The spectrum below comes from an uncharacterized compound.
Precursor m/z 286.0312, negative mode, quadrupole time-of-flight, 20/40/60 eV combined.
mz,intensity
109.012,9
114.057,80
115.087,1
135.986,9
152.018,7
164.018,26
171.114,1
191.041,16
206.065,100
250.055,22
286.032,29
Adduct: [M-H]-. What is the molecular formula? C12H14ClNO3S. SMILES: CC(C(=O)N1CCC(C(=O)O)C1)c1ccc(Cl)s1.
